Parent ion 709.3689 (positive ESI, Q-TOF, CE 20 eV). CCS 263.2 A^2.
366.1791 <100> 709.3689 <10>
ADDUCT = [2M+Na]+
NEUTRAL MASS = 343.1896
FORMULA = C19H25N3O3
RDBE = 9
